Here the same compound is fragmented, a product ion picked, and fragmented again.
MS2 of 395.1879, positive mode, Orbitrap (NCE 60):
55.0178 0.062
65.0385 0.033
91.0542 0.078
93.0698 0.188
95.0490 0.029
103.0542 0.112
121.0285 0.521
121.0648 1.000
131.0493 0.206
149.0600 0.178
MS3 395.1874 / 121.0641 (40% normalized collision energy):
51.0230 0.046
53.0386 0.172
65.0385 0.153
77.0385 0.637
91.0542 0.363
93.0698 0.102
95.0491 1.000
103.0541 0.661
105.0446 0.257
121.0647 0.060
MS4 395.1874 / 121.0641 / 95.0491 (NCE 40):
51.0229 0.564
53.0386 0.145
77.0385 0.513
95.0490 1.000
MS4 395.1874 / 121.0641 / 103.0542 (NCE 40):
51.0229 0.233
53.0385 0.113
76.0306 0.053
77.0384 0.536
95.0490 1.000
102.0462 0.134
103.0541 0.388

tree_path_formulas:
C22H24FN4O2+, minus C14H15FN4O gives C8H9O+, minus C2H2 gives C6H7O+
C22H24FN4O2+, minus C14H15FN4O gives C8H9O+, minus H2O gives C8H7+
ADDUCT: [M+H]+
FORMULA: C22H23FN4O2
SMILES: O=C(c1ccccc1OCC)N1CCN(c2nccn2-c2ccccc2F)CC1
